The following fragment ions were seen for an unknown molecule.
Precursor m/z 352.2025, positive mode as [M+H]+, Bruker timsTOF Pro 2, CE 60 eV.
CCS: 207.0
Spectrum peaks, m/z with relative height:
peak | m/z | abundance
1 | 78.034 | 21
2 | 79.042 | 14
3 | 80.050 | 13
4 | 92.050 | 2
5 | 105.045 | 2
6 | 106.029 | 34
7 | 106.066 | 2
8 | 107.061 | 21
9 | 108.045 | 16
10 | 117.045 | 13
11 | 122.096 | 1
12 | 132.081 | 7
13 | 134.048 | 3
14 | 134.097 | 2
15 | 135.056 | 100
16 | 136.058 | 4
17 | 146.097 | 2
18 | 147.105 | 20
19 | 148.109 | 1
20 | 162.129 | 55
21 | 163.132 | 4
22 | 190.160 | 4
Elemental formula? C21H25N3O2. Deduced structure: CC(C)(C)c1ccc2c(c1)CCCN2C(=O)CNC(=O)c1cccnc1.
